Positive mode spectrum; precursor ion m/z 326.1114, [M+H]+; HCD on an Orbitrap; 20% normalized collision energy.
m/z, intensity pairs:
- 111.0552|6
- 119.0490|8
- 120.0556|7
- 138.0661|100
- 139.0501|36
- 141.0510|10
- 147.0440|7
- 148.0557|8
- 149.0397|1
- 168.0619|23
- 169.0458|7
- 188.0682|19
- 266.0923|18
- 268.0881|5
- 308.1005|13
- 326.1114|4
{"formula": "C15H14F3N3O2", "smiles": "Cc1cnc(C(=O)NC(CO)c2ccccc2C(F)(F)F)cn1"}
